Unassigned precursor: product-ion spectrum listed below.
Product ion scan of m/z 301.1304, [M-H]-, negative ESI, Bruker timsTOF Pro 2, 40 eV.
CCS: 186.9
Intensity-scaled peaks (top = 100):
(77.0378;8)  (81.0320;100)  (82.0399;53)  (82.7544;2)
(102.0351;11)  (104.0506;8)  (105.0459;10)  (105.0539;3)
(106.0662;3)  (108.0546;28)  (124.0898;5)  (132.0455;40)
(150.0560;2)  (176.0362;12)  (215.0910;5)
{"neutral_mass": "302.1379", "precursor_ion": "C15H17N4O3-", "fragments": "176.0362 C9H6NO3-; 132.0455 C8H6NO-; 124.0898 C6H10N3-; 105.0459 C6H5N2-; 104.0506 C7H6N-; 102.0351 C7H4N-; 82.0399 C3H4N3-; 77.0378 C6H5-", "formula": "C15H18N4O3", "rdbe": "9", "groups": "carboxylic acid; urea; benzene ring; pyrazole", "smiles": "CC(C)n1cc(NC(=O)NCc2cccc(C(=O)O)c2)cn1"}
